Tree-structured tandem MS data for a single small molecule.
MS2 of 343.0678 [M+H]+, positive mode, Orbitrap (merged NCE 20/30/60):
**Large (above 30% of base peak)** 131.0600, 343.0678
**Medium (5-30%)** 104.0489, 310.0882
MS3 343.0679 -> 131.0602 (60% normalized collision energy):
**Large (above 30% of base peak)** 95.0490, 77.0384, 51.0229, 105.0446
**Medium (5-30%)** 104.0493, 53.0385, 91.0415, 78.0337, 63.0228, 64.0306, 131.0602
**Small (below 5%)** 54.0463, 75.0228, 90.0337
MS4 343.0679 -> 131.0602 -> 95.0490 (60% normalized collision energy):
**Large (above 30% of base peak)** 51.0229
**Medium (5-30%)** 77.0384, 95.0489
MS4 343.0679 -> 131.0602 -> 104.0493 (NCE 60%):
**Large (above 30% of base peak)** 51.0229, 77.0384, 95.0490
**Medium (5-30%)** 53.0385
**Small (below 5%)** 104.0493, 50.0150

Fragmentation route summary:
C16H15N4OS2+ -(C8H8N2OS2)-> C8H7N2+ -(CHN)-> C7H6N+
{"formula": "C16H14N4OS2", "smiles": "Cc1cc2c(=O)n(C)c(SCc3nc4ccccc4[nH]3)nc2s1"}
